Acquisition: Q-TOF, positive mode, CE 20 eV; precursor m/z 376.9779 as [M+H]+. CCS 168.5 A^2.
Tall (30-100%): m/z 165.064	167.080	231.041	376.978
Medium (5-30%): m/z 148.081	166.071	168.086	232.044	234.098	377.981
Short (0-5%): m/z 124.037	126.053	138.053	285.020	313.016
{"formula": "C10H12BrF3N2O3S", "groups": "tertiary amine; sulfonamide; piperazine; furan; trifluoromethyl; aryl bromide", "smiles": "O=S(=O)(c1ccc(Br)o1)N1CCN(CC(F)(F)F)CC1"}
